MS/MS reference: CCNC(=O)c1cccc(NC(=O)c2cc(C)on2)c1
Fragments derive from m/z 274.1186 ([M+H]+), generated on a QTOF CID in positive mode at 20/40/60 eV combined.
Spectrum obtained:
90.0344	117	C6H4N+
92.0501	56	C6H6N+
110.0244	221	C5H4NO2+
118.0296	67	C7H4NO+
120.0452	41	C7H6NO+
146.0245	211	C8H4NO2+
191.0819	45	C10H11N2O2+
229.0613	999	C12H9N2O3+
CCS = 167.4
